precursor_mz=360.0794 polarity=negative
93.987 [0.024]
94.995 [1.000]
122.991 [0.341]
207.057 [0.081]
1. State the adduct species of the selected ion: [M+HCOO]-
2. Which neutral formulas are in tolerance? C13H18ClN3O2S (+1.2 ppm), C12H18N3O3PS (+1.7 ppm), C16H11F2N3O2 (-2.3 ppm), C12H20Cl2FNO3 (+2.4 ppm), C9H14ClN9S (+9.7 ppm); 57 CHNOPSFCl formulas within 10 ppm
3. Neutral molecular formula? C13H18ClN3O2S
4. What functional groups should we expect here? amide; urea; piperazine; thiophene; aryl chloride
5. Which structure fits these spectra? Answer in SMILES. CCNC(=O)N1CCN(C(=O)Cc2ccc(Cl)s2)CC1
6. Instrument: Bruker timsTOF Pro 2
7. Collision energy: 60 eV
8. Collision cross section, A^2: 194.5
